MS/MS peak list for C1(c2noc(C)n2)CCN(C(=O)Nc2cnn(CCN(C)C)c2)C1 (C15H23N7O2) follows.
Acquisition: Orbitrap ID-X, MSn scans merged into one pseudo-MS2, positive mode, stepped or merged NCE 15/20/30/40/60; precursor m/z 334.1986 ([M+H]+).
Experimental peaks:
42.034; 4
44.049; 6
57.057; 2
70.065; 7
72.081; 100
95.060; 2
154.097; 2
180.077; 3
181.108; 20
334.198; 65
